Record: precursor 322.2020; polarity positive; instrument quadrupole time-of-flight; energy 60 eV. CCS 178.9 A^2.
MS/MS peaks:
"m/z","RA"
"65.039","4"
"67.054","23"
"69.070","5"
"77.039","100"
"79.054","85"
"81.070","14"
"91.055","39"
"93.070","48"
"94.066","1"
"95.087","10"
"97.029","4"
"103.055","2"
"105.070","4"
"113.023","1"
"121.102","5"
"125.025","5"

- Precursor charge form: [M+H]+
- Formula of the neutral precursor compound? C18H27NO4
- Please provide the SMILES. CCOC1CC(N(C)Cc2cc(=O)c(O)co2)C12CCCCC2
